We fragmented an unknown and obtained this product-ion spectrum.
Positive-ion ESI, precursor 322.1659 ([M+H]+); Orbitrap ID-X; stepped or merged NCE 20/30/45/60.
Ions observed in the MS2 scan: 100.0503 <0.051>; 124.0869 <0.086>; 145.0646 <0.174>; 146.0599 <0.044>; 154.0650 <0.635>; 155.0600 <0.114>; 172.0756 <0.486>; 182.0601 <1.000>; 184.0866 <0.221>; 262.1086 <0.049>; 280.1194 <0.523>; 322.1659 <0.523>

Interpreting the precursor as [M+H]+ gives M = 322.1659 - 1.0073, i.e. 321.1586 Da.
Entry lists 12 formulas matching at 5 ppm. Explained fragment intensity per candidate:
C10H23N7O3S +1.0 ppm, 90%
C18H19N5O -1.0 ppm, 100%
C10H21ClFN9 -1.9 ppm, 94%
Formula C18H19N5O matches the most product ion signal (-1.0 ppm, 12 rings plus double bonds).
Assign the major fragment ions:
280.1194 C15H14N5O+, loss of propene (C3H6)
262.1086 C15H12N5+, loss of C3H8O
182.0601 C12H8NO+, loss of C6H12N4
154.0650 C11H8N+, loss of C7H12N4O
124.0869 C6H10N3+, loss of C12H10N2O
The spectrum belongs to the C18H19N5O compound CC(C)n1ncnc1CNC(=O)c1cncc(-c2ccccc2)c1.
